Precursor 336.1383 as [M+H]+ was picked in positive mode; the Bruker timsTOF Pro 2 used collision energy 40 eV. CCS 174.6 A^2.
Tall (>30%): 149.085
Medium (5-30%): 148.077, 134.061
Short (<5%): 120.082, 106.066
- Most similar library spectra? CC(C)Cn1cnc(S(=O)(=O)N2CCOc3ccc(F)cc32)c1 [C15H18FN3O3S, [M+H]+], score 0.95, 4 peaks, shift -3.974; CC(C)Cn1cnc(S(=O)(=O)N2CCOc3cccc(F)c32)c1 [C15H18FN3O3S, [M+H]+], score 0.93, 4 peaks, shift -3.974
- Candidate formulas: C16H19ClFN5 (-0.8 ppm), C16H21N3O3S (+2.0 ppm), C15H23ClFNO4 (+3.2 ppm), C13H17N7O4 (-9.5 ppm), C12H23ClN5O2P (+9.7 ppm); 59 CHNOPSFCl formulas within 10 ppm
- Elemental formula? C16H21N3O3S
- For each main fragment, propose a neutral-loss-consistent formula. 149.085 C9H11NO+, 148.077 C9H10NO+, 134.061 C8H8NO+
- What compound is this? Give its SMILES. C(C)(C)Cn1cnc(S(=O)(=O)N2CCOc3cc(C)ccc32)c1
